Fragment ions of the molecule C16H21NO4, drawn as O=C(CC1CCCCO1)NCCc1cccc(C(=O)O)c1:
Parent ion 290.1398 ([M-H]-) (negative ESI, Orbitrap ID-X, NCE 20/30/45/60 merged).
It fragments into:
41.9981 ... 127 (CNO-)
58.0293 ... 185 (C2H4NO-)
91.0548 ... 86 (C7H7-)
142.0868 ... 29 (C7H12NO2-)
246.1494 ... 38 (C15H20NO2-)
290.1393 ... 999 (C16H20NO4-)
